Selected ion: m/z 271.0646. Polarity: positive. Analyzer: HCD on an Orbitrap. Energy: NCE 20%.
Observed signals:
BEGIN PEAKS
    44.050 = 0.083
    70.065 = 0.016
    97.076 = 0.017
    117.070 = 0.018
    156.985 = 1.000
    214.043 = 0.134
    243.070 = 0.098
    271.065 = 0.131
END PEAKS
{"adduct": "[M+H]+", "formula": "C12H12ClFN2O2", "smiles": "C(=O)(c1cccc(F)c1Cl)N1CCCNC(=O)C1"}
